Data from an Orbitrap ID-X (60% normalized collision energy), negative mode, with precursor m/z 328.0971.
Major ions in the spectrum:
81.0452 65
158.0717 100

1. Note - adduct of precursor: [M+Cl]-
2. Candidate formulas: C16H15N5O (+0.1 ppm), C8H16F5N5O (+0.7 ppm), C8H17ClFN9 (-0.8 ppm); 11 CHNOPSFCl formulas within 5 ppm
3. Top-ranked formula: C16H15N5O
4. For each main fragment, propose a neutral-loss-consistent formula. 158.0717 C9H8N3-, 81.0452 C4H5N2-
5. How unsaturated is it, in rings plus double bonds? 12
6. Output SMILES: Cc1nccn1-c1ccc(CNC(=O)c2cccnc2)cn1
